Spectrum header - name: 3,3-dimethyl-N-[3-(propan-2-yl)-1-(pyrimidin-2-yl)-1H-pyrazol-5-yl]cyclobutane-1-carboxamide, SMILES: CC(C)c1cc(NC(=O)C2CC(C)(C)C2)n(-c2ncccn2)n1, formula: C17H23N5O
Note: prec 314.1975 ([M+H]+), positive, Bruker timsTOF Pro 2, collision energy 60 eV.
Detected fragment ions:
- [79.0296, 30] <C4H3N2+>
- [94.0530, 3]
- [95.0483, 17] <C6H7O+>
- [96.0561, 22]
- [107.0607, 7] <C6H7N2+>
- [108.0570, 13]
- [117.0452, 11]
- [118.0410, 3]
- [120.0564, 5] <C6H6N3+>
- [121.0516, 3]
- [134.0718, 3] <C7H8N3+>
- [135.0670, 7]
- [145.0515, 44] <C7H5N4+>
- [146.0718, 3] <C8H8N3+>
- [162.0783, 67] <C7H8N5+>
- [171.0674, 6] <C9H7N4+>
- [172.0744, 6]
- [188.0939, 100] <C9H10N5+>
- [204.1258, 38] <C10H14N5+>
